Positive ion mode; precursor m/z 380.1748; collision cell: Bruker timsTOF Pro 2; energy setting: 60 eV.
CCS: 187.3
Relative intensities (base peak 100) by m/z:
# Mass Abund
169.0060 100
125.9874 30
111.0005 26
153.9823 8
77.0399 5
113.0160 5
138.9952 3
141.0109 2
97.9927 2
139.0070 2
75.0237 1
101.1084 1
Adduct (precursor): [M+H]+
Formula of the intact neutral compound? C19H26ClN3O3
functional_groups: amide, methoxy, tertiary amine, benzene ring, piperidine, piperazine, aryl chloride
Tentative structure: COc1cc(Cl)ccc1C(=O)N1CCC(C(=O)N2CCN(C)CC2)CC1
